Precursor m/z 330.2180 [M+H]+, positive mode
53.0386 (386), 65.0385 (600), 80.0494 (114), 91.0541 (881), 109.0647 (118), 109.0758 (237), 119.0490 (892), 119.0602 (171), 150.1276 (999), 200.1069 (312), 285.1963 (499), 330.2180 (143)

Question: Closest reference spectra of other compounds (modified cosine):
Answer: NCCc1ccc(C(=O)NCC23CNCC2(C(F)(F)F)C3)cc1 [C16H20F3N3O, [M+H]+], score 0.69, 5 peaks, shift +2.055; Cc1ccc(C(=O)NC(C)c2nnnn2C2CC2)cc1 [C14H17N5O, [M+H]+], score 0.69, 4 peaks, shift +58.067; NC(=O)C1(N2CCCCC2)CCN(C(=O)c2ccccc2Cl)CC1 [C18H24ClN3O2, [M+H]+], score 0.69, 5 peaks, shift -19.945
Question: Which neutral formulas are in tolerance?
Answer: C10H29FN7O2P (+0.9 ppm), C12H27N9S (-0.9 ppm), C19H27N3O2 (+1.2 ppm), C16H28FN3O3 (-2.3 ppm), C18H32ClNO2 (-4.4 ppm); 12 CHNOPSFCl formulas within 5 ppm
Question: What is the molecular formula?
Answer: C19H27N3O2
Question: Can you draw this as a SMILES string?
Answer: Cc1ccc(C(=O)N2CCC(C(N)=O)(N3CCCCC3)CC2)cc1
Question: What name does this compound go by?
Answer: 1'-(4-methylbenzoyl)-1,4'-bipiperidine-4'-carboxamide
Question: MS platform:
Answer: Orbitrap ID-X, MSn scans merged into one pseudo-MS2
Question: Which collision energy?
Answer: NCE 20/30/40/60 merged
